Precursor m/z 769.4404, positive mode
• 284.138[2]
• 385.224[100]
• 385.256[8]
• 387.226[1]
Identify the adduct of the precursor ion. [2M+H]+
Formula: C21H28N4O3
Determine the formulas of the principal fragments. 385.224 C21H29N4O3+
Identify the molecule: N-(butan-2-yl)-2-[4-(2-hydroxy-4-methylquinoline-3-carbonyl)piperazin-1-yl]acetamide
Candidate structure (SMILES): CCC(C)NC(=O)CN1CCN(C(=O)c2c(O)nc3ccccc3c2C)CC1
MS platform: Bruker timsTOF Pro 2
Which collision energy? 40 eV
CCS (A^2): 283.9
